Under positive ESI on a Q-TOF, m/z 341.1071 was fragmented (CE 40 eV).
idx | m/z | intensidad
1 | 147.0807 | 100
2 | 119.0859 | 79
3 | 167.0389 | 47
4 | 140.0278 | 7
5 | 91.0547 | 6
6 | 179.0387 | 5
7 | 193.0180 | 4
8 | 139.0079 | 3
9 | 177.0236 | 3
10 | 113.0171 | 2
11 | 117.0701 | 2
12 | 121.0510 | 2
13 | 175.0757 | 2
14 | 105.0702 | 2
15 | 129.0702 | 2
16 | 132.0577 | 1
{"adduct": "[M+H]+", "neutral_mass": "340.0994", "precursor_ion": "C17H17N4O2S+", "fragments": "167.0389 C6H7N4S+, 147.0807 C10H11O+, 140.0278 C5H6N3S+, 119.0859 C9H11+, 91.0547 C7H7+", "diagnostic_ions": "91.0547 = benzyl/tropylium", "formula": "C17H16N4O2S", "rdbe": "12", "groups": "amide, nitrile, thioether, benzene ring, imidazole", "smiles": "Cc1cc2c(cc1C)C(C(=O)Nc1nc3n(c1C#N)CCS3)CO2", "name": "N-{5-cyano-2H,3H-imidazo[2,1-b][1,3]thiazol-6-yl}-5,6-dimethyl-2,3-dihydro-1-benzofuran-3-carboxamide"}
